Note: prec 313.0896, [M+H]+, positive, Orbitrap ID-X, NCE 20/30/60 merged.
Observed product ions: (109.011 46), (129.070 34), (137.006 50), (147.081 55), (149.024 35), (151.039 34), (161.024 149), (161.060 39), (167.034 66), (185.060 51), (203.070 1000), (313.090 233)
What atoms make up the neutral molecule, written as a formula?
C18H16O3S
Candidate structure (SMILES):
CC1(C)C=Cc2c(ccc(C(=O)C=Cc3cccs3)c2O)O1
State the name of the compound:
SYP-5
